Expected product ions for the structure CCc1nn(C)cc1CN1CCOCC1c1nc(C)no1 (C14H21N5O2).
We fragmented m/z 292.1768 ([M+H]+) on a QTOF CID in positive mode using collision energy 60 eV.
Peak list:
| m/z | интенсивность | отнесение |
| :-: | :-: | :-: |
| 79.0550 | 2 |  |
| 80.0499 | 11 | C5H6N+ |
| 81.0578 | 3 | C5H7N+ |
| 82.0660 | 12 | C5H8N+ |
| 83.0608 | 14 | C4H7N2+ |
| 94.0654 | 4 | C6H8N+ |
| 95.0611 | 26 | C5H7N2+ |
| 96.0688 | 6 | C5H8N2+ |
| 96.0812 | 4 |  |
| 97.0764 | 2 | C5H9N2+ |
| 98.0604 | 3 | C5H8NO+ |
| 107.0612 | 6 | C6H7N2+ |
| 108.0689 | 9 | C6H8N2+ |
| 111.0923 | 8 | C6H11N2+ |
| 123.0926 | 100 | C7H11N2+ |
CCS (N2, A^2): 164.3
